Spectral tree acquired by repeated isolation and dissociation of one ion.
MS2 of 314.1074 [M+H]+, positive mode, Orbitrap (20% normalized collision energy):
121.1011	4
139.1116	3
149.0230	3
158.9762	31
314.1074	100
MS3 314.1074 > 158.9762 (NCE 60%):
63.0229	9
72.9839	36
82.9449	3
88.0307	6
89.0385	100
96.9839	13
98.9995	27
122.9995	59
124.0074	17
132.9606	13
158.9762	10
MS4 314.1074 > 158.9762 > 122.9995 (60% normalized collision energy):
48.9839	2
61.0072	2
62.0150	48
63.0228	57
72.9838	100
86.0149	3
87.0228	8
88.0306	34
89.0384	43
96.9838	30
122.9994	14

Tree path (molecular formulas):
C16H22Cl2NO+ -(C9H17NO)-> C7H5Cl2+ -(ClH)-> C7H4Cl+
Formula: C16H21Cl2NO
Name: 3-cyclohexyl-N-(3,4-dichlorobenzyl)propanamide
Smiles: C(CC1CCCCC1)C(=O)NCc1ccc(Cl)c(Cl)c1
